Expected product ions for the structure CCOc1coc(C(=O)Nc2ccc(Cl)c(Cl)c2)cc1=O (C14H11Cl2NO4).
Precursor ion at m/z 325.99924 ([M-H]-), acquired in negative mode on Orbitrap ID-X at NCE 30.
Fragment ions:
abundant [30-100%]: 139.03922; 110.00024 | less abundant [5-30%]: 325.99799 [C14H10Cl2NO4-]; 185.95091; 159.97182; 82.00535
